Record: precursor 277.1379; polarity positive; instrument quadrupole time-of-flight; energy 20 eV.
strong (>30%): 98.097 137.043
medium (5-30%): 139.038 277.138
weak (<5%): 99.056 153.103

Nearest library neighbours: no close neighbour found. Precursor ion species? [M+H-H2O]+. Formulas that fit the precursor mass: C12H20F6O (-2.2 ppm), C15H22N2O2S (+3.4 ppm), C17H20F2O2 (-6.6 ppm), C12H20F2N2O4 (+7.1 ppm); 25 CHNOPSFCl formulas within 10 ppm. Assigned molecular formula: C15H22N2O2S. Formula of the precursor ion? C15H21N2OS+. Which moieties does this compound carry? alcohol; urea; thioether; benzene ring. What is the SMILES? CSc1ccc(CNC(=O)N(C)CC(O)C2CC2)cc1. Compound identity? 3-(2-cyclopropyl-2-hydroxyethyl)-3-methyl-1-{[4-(methylsulfanyl)phenyl]methyl}urea.
